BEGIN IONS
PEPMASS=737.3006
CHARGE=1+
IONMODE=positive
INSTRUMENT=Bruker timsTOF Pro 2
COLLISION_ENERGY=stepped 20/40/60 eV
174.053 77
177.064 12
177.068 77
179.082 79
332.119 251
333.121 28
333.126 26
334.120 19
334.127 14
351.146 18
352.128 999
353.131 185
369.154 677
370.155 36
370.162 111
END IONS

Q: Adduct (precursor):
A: [2M+H]+
Q: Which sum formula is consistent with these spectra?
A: C17H19F3N4O2
Q: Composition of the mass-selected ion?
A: C34H39F6N8O4+
Q: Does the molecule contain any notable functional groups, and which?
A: amide; primary amine; benzene ring; trifluoromethyl
Q: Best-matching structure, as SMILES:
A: CCc1n[nH]c(=O)c(C(=O)Nc2cc(CN)cc(C(F)(F)F)c2)c1CC
